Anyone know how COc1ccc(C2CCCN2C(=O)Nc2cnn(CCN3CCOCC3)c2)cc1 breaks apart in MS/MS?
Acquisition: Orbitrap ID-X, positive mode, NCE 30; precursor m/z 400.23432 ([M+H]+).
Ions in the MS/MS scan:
strong (>30%): 114.09136 [C6H12NO+] 223.11919 [C10H15N4O2+]
medium (5-30%): 70.06511 [C4H8N+] 292.17719 [C14H22N5O2+] 400.23373 [C21H30N5O3+]
